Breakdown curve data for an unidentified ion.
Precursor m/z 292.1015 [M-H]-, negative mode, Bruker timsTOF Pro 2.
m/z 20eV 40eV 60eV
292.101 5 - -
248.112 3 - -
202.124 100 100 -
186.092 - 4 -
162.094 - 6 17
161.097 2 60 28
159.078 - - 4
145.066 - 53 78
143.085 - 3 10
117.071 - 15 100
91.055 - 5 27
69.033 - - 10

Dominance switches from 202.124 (C13H16NO-) to 117.071 (C9H9-) across the collision energy range.
Write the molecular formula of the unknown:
C15H19NO3S
Propose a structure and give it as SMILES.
Cc1ccc(CCC(=O)NC2(C(=O)O)CCSC2)cc1
